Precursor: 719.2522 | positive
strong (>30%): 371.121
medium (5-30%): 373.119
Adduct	[2M+Na]+
Neutral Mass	348.1308
Formula	C18H21FN2O2S
Instrument	Bruker timsTOF Pro 2
Collision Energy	stepped 20/40/60 eV
Ccs	261.5
